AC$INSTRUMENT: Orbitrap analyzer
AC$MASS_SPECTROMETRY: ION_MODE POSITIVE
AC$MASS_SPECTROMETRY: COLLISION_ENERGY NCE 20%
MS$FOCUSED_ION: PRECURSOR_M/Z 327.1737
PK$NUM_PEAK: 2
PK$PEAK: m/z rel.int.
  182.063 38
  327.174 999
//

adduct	[M+H]+
neutral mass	326.1664
candidate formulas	C16H26N2O3S (0.0 ppm), C16H24ClFN4 (-2.8 ppm), C18H27ClO3 (+4.8 ppm), C9H23FN8O2S (+4.8 ppm); 19 CHNOPSFCl formulas within 5 ppm
formula	C16H26N2O3S
fragments	182.063 C9H12NOS+
smiles	COCC1(O)CCN(C(=O)c2sc(C)nc2CC(C)C)CC1
